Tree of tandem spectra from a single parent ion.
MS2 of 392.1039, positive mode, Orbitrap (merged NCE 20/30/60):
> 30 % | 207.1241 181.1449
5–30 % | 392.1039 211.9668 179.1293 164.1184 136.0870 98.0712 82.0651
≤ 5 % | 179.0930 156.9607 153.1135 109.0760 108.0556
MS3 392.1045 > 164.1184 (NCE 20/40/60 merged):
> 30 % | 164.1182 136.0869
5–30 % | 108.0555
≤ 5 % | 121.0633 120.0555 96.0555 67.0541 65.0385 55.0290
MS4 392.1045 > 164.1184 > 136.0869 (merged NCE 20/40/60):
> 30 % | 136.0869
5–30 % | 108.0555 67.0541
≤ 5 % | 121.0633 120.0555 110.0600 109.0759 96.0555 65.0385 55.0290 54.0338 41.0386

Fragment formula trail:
C18H20Cl2N5O+ -(C9H6Cl2N2O)-> C9H14N3+ -(C2H4)-> C7H10N3+
1. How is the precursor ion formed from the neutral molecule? [M+H]+
2. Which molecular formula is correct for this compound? C18H19Cl2N5O
3. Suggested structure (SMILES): CCn1cnnc1C1CCN(C(=O)c2cc3c(Cl)c(Cl)ccc3[nH]2)CC1
